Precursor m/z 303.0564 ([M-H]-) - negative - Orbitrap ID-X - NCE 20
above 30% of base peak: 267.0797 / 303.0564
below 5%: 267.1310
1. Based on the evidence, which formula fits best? C12H17ClN2O3S
2. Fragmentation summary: 267.0797 C12H15N2O3S-
3. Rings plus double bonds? 5
4. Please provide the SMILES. c1cc(S(=O)(=O)NC(C)C)ccc1NC(=O)C(C)Cl
